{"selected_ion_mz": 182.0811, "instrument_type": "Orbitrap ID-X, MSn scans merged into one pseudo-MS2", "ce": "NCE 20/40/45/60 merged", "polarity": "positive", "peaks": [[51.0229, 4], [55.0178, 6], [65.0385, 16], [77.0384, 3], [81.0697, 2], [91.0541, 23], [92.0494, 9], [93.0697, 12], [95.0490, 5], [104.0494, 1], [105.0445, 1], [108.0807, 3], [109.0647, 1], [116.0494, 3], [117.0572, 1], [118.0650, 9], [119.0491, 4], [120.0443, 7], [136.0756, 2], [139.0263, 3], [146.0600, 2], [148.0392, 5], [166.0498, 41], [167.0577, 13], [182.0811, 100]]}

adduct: [M+H]+
formula: C9H11NO3
smiles: O=C(O)c1cc(C(C)C)[nH]c(=O)c1
